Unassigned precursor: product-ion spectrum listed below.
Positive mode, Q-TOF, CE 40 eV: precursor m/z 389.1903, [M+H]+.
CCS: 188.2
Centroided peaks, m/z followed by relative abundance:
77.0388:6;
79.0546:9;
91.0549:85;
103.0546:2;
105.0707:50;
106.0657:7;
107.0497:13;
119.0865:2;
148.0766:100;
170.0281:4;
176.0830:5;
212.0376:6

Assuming [M+H]+, subtracting the adduct gives 389.1903 - 1.0073 = 388.1830 Da for the neutral.
94 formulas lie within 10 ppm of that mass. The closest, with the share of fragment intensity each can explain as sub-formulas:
C14H28N8OS2 +0.7 ppm, 100%
C19H22F2N6O +1.8 ppm, 100%
C21H28N2O3S +2.5 ppm, 100%
C13H24N8O6 +2.9 ppm, 100%
On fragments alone C21H28N2O3S and C13H24N8O6 are a draw. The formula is C21H28N2O3S (+2.5 ppm, RDBE 9).
Observed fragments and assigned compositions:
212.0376 C9H10NO3S+, loss of C12H19N
170.0281 C7H8NO2S+, loss of C14H21NO
148.0766 C9H10NO+, loss of C12H19NO2S
106.0657 C7H8N+, loss of C14H21NO3S
105.0707 C8H9+, loss of C13H20N2O3S
91.0549 C7H7+, loss of C14H22N2O3S; benzyl/tropylium
79.0546 C6H7+, loss of C15H22N2O3S
77.0388 C6H5+, loss of C15H24N2O3S; phenyl
Fragmentation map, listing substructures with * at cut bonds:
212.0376 *S(=O)(=O)c1ccc(C)c(NC(C)=O)c1
148.0766 *c1ccc(C)c(NC(C)=O)c1
106.0657 *Nc1cc(*)ccc1C
105.0707 *C(*)Cc1ccccc1
Record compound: N-{5-[(2-benzyl-3-methylbutyl)sulfamoyl]-2-methylphenyl}acetamide [C21H28N2O3S] CC(=O)Nc1cc(S(=O)(=O)NCC(Cc2ccccc2)C(C)C)ccc1C
The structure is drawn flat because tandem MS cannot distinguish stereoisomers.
